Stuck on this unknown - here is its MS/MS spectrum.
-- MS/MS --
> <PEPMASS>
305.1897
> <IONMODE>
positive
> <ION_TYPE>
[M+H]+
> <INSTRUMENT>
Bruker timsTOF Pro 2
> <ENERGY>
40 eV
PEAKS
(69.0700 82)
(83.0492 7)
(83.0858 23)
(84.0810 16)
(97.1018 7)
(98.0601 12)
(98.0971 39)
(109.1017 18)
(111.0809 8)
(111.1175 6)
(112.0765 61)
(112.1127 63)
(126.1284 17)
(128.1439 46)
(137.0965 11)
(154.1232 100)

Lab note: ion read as [M+H]+, so M = 305.1897 - 1.0073 = 304.1824 Da.
Within 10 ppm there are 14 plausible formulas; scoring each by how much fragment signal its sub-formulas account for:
C12H22F2N6O +0.4 ppm, 100%
C14H28N2O3S +1.2 ppm, 100%
C15H21FN6 +4.1 ppm, 62%
C14H25FN2O4 +8.5 ppm, 100%
Coverage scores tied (C14H28N2O3S, C12H22F2N6O); formula set to C14H28N2O3S (+1.2 ppm, RDBE 2).
Working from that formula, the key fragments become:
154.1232 C9H16NO+, loss of C5H13NO2S
128.1439 C8H18N+, loss of C6H11NO3S
112.1127 C7H14N+, loss of C7H15NO3S
112.0765 C6H10NO+, loss of C8H19NO2S
69.0700 C5H9+, loss of C9H20N2O3S
The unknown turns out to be N-[1-(ethanesulfonyl)propan-2-yl]-4-(propan-2-yl)piperidine-1-carboxamide; its formula is C14H28N2O3S and its SMILES is C(=O)(NC(C)CS(=O)(=O)CC)N1CCC(C(C)C)CC1.
